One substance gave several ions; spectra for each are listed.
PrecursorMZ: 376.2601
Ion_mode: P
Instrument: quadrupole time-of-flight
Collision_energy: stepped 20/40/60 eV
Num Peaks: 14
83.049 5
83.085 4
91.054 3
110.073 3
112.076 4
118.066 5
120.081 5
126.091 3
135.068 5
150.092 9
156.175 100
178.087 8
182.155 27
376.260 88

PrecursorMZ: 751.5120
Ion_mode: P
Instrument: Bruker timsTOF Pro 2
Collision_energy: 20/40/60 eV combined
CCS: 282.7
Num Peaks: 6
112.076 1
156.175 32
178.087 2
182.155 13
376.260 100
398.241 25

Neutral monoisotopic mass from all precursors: 375.2528 from 376.2601 as [M+H]+, 375.2524 from 751.5120 as [2M+H]+.
Q: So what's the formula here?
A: C21H33N3O3
Q: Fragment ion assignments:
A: from the [2M+H]+ precursor, 376.260 C21H34N3O3+, 182.155 C11H20NO+, 156.175 C10H22N+
Q: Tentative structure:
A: COCC(=O)Nc1cccc(CNC(=O)N2CCC(C)(C)CC(C)(C)C2)c1
